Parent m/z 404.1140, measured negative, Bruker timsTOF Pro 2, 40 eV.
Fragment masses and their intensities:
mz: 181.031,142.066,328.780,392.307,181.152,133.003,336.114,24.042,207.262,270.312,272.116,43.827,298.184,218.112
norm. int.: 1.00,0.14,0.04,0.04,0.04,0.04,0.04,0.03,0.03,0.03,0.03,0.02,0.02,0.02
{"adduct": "[M-H]-", "formula": "C21H21F2NO3S", "smiles": "O=C(NC1(c2ccc(F)cc2F)CCCC1)C1CCS(=O)(=O)c2ccccc21"}
